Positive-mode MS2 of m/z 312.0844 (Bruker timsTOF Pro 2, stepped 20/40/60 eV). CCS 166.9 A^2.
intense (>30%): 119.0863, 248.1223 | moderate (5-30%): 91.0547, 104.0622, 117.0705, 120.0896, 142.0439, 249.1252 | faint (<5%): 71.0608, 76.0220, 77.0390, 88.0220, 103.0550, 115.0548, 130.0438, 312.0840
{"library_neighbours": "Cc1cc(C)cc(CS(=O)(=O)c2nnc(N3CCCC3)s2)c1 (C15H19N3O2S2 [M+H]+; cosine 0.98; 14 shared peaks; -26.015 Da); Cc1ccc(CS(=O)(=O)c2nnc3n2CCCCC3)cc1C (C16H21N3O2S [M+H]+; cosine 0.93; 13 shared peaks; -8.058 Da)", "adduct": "[M+H]+", "candidate_formulas": "C11H18ClNO7 (-0.2 ppm), C13H17N3O2S2 (+2.9 ppm), C8H17F4N3OS2 (+7.1 ppm); 59 CHNOPSFCl formulas within 10 ppm", "formula": "C13H17N3O2S2", "fragments": "119.0863 C9H11+; 117.0705 C9H9+; 104.0622 C8H8+; 103.0550 C8H7+; 91.0547 C7H7+", "smiles": "c1(CS(=O)(=O)c2nnc(N(C)C)s2)cc(C)ccc1C"}
